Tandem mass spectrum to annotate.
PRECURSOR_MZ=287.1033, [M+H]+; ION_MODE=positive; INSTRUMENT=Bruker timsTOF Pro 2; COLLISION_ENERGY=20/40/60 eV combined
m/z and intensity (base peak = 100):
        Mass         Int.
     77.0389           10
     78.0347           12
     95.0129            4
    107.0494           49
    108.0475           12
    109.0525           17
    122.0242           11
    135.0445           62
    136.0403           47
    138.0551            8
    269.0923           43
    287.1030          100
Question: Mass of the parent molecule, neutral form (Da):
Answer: 286.0954
Question: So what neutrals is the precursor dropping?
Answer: H2O (water) to 269.0923
Question: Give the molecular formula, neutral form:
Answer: C15H14N2O4
Question: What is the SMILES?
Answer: COc1ccc(C(=O)NCc2ccc(C(=O)O)cc2)cn1
